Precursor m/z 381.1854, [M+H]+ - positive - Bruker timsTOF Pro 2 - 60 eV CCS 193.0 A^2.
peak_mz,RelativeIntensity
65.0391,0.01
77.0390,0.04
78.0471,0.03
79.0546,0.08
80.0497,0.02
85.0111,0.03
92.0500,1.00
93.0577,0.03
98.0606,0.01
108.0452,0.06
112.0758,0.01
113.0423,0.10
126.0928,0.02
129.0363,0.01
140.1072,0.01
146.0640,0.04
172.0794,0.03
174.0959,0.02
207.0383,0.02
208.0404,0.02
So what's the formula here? C19H28N2O4S. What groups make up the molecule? amide; alcohol; benzene ring; morpholine. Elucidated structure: CC(C)C(O)C(=O)N1CCOC2(CCS(=O)(=Nc3ccccc3)CC2)C1.
